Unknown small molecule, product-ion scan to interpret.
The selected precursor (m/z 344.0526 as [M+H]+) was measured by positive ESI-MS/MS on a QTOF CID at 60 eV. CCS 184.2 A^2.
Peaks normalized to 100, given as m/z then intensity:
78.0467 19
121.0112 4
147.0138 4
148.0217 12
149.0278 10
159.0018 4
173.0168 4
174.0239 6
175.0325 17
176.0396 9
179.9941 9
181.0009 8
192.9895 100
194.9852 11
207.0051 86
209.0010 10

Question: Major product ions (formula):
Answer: 207.0051 C9H7N2S2+, 192.9895 C8H5N2S2+, 176.0396 C9H8N2S+, 175.0325 C9H7N2S+, 174.0239 C9H6N2S+, 173.0168 C9H5N2S+, 159.0018 C8H3N2S+, 78.0467 C6H6+
Question: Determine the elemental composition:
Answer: C16H13N3O2S2
Question: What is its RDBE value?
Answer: 12
Question: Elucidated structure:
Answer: O=[N+]([O-])c1ccc(CSc2ncnc3sc4c(c23)CCC4)cc1
